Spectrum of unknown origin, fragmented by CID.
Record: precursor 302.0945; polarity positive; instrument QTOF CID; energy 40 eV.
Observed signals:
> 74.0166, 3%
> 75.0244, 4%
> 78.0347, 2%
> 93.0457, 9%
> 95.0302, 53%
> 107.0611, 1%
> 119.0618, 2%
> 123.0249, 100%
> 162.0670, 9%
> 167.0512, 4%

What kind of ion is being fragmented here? [M+H]+. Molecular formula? C15H12FN3O3. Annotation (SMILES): O=C(OCCn1nc2ccccn2c1=O)c1cccc(F)c1. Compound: 2-{3-oxo-2H,3H-[1,2,4]triazolo[4,3-a]pyridin-2-yl}ethyl 3-fluorobenzoate.
